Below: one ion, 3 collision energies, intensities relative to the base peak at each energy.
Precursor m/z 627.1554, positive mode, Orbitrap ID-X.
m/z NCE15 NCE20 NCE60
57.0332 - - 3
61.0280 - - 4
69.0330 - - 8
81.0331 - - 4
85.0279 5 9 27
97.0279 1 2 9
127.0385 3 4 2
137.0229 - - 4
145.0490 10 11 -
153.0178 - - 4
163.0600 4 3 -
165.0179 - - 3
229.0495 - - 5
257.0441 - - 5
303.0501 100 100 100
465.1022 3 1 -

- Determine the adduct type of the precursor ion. [M+H]+
- Determine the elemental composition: C27H30O17
- Pathway, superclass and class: Shikimates and Phenylpropanoids > Flavonoids
- Identify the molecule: Quercetin 3-gentiobioside
- Propose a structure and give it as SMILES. O=c1c(OC2OC(COC3OC(CO)C(O)C(O)C3O)C(O)C(O)C2O)c(-c2ccc(O)c(O)c2)oc2cc(O)cc(O)c12
- Reported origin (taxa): Vicia faba, Vachellia tortilis, Arnica viscosa, Arnica venosa and others
